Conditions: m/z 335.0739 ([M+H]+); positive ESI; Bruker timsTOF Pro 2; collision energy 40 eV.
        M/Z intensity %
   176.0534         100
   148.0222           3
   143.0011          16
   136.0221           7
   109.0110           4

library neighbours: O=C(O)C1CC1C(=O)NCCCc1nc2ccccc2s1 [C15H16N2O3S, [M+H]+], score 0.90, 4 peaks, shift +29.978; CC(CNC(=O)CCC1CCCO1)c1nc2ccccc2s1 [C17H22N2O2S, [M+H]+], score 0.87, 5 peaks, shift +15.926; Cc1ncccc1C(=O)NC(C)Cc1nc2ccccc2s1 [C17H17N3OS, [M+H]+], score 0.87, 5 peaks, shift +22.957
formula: C15H15ClN4OS
precursor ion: C15H16ClN4OS+
smiles: Cn1cc(Cl)c(C(=O)NC(C)(C)c2nc3ccccc3s2)n1
name: N-[2-(1,3-benzothiazol-2-yl)propan-2-yl]-4-chloro-1-methyl-1H-pyrazole-3-carboxamide
